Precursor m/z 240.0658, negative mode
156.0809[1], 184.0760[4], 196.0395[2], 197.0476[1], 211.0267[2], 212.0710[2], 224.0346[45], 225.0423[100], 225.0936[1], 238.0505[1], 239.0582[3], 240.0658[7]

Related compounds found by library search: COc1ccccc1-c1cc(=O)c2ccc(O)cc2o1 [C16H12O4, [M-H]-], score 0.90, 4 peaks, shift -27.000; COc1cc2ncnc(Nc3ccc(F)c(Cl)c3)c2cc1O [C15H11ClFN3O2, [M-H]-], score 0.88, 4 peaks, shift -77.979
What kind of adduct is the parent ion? [M-H]-
Formula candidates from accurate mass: C6H15N3O5S (-0.7 ppm), C14H11NO3 (-3.4 ppm), C7H16FN3OS2 (+5.0 ppm); 10 CHNOPSFCl formulas within 5 ppm
Formula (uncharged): C14H11NO3
Composition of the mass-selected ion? C14H10NO3-
Resolved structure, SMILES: CC1(C)C(=O)NC2=C1C(=O)C(=O)c1ccccc12
Instrument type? Orbitrap ID-X
Which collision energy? NCE 45%
